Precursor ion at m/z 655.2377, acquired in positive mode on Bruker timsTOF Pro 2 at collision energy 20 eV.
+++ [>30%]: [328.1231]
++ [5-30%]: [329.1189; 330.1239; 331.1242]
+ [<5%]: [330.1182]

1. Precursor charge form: [2M+H]+
2. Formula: C15H19ClFN3O2
